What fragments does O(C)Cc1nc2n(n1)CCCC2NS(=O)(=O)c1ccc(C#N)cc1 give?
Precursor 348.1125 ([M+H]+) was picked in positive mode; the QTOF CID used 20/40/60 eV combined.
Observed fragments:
- +++ (30-100%): 150.091, 316.087 [C14H14N5O2S+], 348.113 [C15H18N5O3S+]
- ++ (5-30%): 83.048, 96.056 [C4H6N3+], 149.083 [C7H9N4+], 166.098 [C8H12N3O+], 318.083
- + (0-5%): 68.050 [C4H6N+], 82.040 [C3H4N3+], 97.064, 102.035 [C7H4N+], 121.052 [C5H5N4+], 122.072 [C6H8N3+], 136.088 [C7H10N3+]
